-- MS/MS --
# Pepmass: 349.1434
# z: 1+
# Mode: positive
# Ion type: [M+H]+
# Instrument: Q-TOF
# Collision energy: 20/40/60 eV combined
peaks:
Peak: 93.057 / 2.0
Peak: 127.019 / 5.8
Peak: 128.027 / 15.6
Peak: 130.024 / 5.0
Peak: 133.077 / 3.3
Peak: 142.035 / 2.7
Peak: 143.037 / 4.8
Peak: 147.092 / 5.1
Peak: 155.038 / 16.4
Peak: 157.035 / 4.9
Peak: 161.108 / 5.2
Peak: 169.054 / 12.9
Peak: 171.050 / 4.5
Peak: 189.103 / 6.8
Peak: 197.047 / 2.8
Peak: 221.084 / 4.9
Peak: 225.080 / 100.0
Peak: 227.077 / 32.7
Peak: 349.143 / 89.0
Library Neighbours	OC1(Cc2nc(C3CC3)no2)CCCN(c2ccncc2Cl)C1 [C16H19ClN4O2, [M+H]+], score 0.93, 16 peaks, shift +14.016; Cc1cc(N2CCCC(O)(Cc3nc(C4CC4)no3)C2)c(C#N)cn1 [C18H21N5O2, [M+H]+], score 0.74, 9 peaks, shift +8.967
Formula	C17H21ClN4O2
Smiles	C1CN(c2ccnc(C)c2Cl)CC(O)(Cc2nc(C3CC3)no2)C1
